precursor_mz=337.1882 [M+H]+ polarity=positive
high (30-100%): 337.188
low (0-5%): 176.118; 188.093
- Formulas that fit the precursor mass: C13H25FN4O5 (+0.1 ppm), C17H20N8 (-0.5 ppm), C15H29ClN2O4 (-2.0 ppm), C14H21FN8O (-3.9 ppm), C16H32O3S2 (+4.9 ppm); 13 CHNOPSFCl formulas within 5 ppm
- Which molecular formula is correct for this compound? C17H20N8
- Interpreted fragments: 188.093 C9H10N5+
- Unsaturation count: 12
- Output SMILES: Cc1cc(N2CCN(c3ncnc4[nH]ncc34)CC2)nc(C2CC2)n1
- Instrument: Orbitrap ID-X
- CE: 20% (normalized)
